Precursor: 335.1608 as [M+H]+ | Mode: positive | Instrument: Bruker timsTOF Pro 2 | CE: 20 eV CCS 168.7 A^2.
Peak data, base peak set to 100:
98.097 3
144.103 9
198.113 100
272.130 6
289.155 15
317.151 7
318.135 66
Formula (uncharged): C17H22N2O5. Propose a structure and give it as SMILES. c1(C(N)=O)ccc(OCCC(=O)N2CCCC(C)C2C(=O)O)cc1.
